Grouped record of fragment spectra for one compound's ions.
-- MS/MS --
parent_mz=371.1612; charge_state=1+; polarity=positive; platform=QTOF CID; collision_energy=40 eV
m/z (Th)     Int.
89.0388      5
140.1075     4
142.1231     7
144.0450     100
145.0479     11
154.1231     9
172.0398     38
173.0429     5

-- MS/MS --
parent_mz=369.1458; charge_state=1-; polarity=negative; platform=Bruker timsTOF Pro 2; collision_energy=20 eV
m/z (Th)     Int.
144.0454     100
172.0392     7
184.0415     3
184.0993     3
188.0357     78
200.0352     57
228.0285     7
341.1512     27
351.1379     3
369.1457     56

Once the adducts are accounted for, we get 370.1539 from 371.1612 as [M+H]+, 370.1531 from 369.1458 as [M-H]-.
{"formula": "C20H22N2O5", "fragments": "from the [M-H]- precursor, 341.1512 C19H21N2O4-; 200.0352 C11H6NO3-; 188.0357 C10H6NO3-; 144.0454 C9H6NO-", "smiles": "O=C(OCC(=O)N1CCOC2CCCCC21)c1cc2ccccc2c(=O)[nH]1", "name": "2-(octahydro-2H-1,4-benzoxazin-4-yl)-2-oxoethyl 1-oxo-1,2-dihydroisoquinoline-3-carboxylate"}
